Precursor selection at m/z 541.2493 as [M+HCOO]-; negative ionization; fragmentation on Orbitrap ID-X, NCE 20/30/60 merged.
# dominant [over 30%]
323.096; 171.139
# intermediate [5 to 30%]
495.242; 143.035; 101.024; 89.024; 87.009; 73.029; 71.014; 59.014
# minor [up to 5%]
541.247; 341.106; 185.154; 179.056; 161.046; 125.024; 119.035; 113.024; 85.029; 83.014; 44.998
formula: C22H40O12
groups: ester; alcohol; glycoside
smiles: CC(C)CCCCCCC(=O)OCC1OC(OC2OC(CO)C(O)C(O)C2O)C(O)C(O)C1O
